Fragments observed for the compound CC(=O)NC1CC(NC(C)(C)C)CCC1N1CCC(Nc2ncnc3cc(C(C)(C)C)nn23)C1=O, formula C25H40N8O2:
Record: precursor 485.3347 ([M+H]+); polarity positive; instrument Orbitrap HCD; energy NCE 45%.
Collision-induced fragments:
161.1065 22 C10H13N2+
263.1498 16
275.1612 25 C13H19N6O+
352.2236 30 C19H26N7+
369.2504 46 C19H29N8+
411.2615 100 C21H31N8O+
412.2455 14 C21H30N7O2+
429.2721 49 C21H33N8O2+
